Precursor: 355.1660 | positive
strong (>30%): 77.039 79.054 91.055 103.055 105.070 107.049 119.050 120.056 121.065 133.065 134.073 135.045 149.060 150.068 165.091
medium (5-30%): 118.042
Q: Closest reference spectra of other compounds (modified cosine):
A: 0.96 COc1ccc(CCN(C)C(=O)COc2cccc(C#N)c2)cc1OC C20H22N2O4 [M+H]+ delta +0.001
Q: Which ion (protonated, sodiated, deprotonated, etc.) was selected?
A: [M+H]+
Q: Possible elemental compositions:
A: C20H22N2O4 (+2.2 ppm), C8H22F4N8OS (+3.9 ppm), C17H32ClFS2 (-8.7 ppm); 63 CHNOPSFCl formulas within 10 ppm
Q: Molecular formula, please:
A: C20H22N2O4
Q: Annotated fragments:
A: 150.068 C9H10O2+; 135.045 C8H7O2+; 134.073 C9H10O+; 119.050 C8H7O+; 107.049 C7H7O+; 103.055 C8H7+; 91.055 C7H7+; 77.039 C6H5+
Q: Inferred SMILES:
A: C(Cc1ccc(OC)c(OC)c1)N(C)C(=O)COc1ccc(C#N)cc1
Q: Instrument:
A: Bruker timsTOF Pro 2
Q: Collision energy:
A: 60 eV
Q: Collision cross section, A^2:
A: 182.1
